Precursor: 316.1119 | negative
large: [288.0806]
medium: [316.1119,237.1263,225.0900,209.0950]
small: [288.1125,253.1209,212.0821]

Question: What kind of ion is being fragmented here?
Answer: [M-H]-
Question: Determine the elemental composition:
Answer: C16H19N3O2S
Question: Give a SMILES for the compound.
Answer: Cc1nc(Nc2ccc(S(C)(=O)=O)cc2)cc(C2CCC2)n1
Question: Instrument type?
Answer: Orbitrap ID-X
Question: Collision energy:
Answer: 45% (normalized)
